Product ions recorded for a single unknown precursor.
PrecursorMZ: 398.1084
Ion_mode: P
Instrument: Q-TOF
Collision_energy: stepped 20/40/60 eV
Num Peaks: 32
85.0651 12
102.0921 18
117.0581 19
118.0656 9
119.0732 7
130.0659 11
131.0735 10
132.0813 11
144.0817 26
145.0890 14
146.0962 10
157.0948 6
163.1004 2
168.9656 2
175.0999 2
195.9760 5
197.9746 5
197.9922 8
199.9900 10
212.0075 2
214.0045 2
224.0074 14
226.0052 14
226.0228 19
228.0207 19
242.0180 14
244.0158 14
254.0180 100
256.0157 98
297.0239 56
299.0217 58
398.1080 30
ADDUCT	[M+H]+
FORMULA	C17H24BrN3O3
SMILES	COC1(C)CC1NC(=O)NCc1ccc(Br)cc1N1CCOCC1
